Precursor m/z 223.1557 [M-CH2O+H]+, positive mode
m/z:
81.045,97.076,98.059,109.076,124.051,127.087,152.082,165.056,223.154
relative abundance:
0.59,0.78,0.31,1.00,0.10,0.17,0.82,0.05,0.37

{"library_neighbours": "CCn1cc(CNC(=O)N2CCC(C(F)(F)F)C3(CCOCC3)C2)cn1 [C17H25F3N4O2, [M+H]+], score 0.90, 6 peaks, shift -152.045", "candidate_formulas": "C12H20N4O2 (+1.4 ppm), C7H21ClN8 (+4.8 ppm), C10H25N2O3P (-5.1 ppm), C11H25ClN2O2 (-5.8 ppm), C11H24O6 (+6.7 ppm); 6 CHNOPSFCl formulas within 10 ppm", "formula": "C12H20N4O2", "precursor_ion": "C11H19N4O+", "fragments": "152.082 C7H10N3O+; 109.076 C6H9N2+; 98.059 C5H8NO+; 97.076 C5H9N2+; 81.045 C4H5N2+", "neutral_losses": "C4H9N (pyrrolidine) to 152.082", "smiles": "COCCn1cc(CNC(=O)N2CCCC2)cn1", "instrument": "Bruker timsTOF Pro 2", "collision_energy": "20/40/60 eV combined", "ccs": "155.7"}
